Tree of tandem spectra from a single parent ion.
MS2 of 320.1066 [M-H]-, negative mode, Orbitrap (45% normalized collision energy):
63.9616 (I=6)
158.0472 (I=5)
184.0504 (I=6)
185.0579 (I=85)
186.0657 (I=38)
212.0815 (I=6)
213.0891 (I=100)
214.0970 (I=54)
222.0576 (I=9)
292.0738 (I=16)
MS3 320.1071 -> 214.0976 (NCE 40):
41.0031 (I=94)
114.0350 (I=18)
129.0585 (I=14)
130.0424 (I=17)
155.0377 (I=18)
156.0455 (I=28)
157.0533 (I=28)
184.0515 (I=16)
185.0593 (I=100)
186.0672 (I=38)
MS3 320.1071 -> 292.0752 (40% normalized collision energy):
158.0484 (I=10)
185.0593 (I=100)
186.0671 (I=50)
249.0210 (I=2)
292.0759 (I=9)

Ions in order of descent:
C15H18N3O3S- -(C3H6O2S)-> C12H12N3O-
C15H18N3O3S- -(C2H4)-> C13H14N3O3S-
FORMULA	C15H19N3O3S
SMILES	CCCS(=O)(=O)Nc1cccc(-c2ccc(OCC)nn2)c1
